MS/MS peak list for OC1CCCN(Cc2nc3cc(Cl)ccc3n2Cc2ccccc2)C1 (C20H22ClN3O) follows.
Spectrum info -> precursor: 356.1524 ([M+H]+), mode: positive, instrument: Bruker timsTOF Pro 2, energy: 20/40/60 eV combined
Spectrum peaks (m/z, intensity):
ms2 = [(114.092, 100.0, "C6H12NO+"), (356.153, 44.7, "C20H23ClN3O+"), (91.055, 18.5, "C7H7+"), (243.069, 13.4, "C14H12ClN2+"), (255.066, 13.1, "C15H12ClN2+"), (84.081, 5.1, "C5H10N+"), (253.053, 4.3, "C15H10ClN2+"), (96.082, 4.2, "C6H10N+")]
